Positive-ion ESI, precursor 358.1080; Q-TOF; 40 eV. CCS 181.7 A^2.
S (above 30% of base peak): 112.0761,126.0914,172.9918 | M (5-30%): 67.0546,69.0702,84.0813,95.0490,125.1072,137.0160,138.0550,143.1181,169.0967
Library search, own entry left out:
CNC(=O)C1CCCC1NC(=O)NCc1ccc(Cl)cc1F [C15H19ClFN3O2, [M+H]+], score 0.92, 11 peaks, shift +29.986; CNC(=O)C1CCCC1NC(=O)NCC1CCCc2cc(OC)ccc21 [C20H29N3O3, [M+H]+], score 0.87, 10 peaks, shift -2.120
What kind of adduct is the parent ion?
[M+H]+
Monoisotopic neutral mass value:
357.1011
Which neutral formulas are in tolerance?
C16H21Cl2N3O2 (-1.0 ppm), C9H21Cl2N9S (-2.9 ppm), C12H13F6N5O (-4.8 ppm), C13H20N5O3PS (-4.8 ppm), C14H20Cl2F3N3 (+5.8 ppm); 98 CHNOPSFCl formulas within 10 ppm
Determine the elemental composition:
C16H21Cl2N3O2
Substance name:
2-({[(1R)-1-(2,4-dichlorophenyl)ethyl]carbamoyl}amino)-N-methylcyclopentane-1-carboxamide
Connectivity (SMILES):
CNC(=O)C1CCCC1NC(=O)NC(C)c1ccc(Cl)cc1Cl
